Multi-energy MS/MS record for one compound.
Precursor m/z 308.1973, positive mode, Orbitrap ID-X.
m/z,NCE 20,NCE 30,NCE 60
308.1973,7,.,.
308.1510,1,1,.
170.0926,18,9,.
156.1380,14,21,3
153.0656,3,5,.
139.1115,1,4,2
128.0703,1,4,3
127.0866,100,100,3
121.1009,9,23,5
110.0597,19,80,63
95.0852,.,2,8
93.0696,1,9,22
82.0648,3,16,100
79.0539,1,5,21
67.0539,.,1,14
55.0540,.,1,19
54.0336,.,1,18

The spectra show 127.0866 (C6H11N2O+) as the strongest signal at low energy, with 82.0648 (C5H8N+) taking its place at high energy.
{"adduct": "[M+H]+", "fragments": "170.0926 C7H12N3O2+, 156.1380 C9H18NO+, 127.0866 C6H11N2O+, 121.1009 C9H13+, 110.0597 C6H8NO+, 93.0696 C7H9+, 82.0648 C5H8N+, 79.0539 C6H7+", "formula": "C16H25N3O3", "smiles": "CCc1nc(CNC(=O)NC2CCOC23CCCCC3)co1"}
